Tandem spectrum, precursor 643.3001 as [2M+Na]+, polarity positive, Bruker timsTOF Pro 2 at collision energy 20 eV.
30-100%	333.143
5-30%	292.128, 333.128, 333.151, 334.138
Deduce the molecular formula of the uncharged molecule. C16H18N6O
What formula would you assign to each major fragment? 333.143 C16H18N6NaO+
